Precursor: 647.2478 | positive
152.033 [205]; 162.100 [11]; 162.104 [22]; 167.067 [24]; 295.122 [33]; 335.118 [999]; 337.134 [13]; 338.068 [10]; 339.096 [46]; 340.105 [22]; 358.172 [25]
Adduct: [2M+Na]+
Formula: C15H18F2N2O3
Fragments: 335.118 C15H18F2N2NaO3+; 152.033 C5H7NNaO3+
Groups: carboxylic acid, urea, benzene ring, aryl fluoride
Smiles: CC(CNC(=O)N1CCc2c(F)cc(F)cc2C1C)C(=O)O
Name: 3-[(5,7-difluoro-1-methyl-1,2,3,4-tetrahydroisoquinoline-2-carbonyl)amino]-2-methylpropanoic acid
Instrument: Bruker timsTOF Pro 2
Collision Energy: stepped 20/40/60 eV
Ccs: 235.0
